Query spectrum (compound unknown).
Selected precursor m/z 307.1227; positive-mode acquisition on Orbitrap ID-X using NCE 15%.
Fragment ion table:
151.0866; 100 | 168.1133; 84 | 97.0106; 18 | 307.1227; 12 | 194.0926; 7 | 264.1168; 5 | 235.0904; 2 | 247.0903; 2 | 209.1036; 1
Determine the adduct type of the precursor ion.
[M+H]+
Computed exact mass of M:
306.1150
Identify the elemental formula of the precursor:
C14H19N4O2S+
Note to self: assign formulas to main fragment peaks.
168.1133 C8H14N3O+, 151.0866 C8H11N2O+, 97.0106 C5H5S+
Assign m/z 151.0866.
C8H11N2O+
The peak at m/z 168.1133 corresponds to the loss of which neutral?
C6H5NOS
Based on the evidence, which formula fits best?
C14H18N4O2S
What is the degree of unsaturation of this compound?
8
Notes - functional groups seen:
urea; thiophene; pyrazole
Translate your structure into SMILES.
Cn1nc(CNC(=O)NCc2cccs2)c2c1CCOC2
